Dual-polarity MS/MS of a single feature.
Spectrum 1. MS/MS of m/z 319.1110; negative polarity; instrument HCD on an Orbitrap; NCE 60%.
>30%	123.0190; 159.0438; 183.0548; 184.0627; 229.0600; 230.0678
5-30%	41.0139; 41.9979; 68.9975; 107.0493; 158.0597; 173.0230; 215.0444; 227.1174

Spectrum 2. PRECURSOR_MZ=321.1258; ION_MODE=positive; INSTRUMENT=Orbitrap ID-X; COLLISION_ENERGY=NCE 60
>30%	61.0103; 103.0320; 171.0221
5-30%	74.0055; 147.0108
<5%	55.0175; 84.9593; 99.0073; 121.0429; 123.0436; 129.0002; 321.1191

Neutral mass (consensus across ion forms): 320.1183 from 319.1110 as [M-H]-; 320.1185 from 321.1258 as [M+H]+
FORMULA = C16H20N2O3S
FRAGMENTS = from the [M-H]- precursor, 230.0678 C12H10N2O3-; 229.0600 C12H9N2O3-; 184.0627 C11H8N2O-; 183.0548 C11H7N2O-; 123.0190 C5H3N2O2-
SMILES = CCCOc1ccc(Cc2c(O)nc(SC)[nH]c2=O)cc1C
NAME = 5-(3-methyl-4-propoxybenzyl)-2-(methylsulfanyl)-4,6-pyrimidinediol
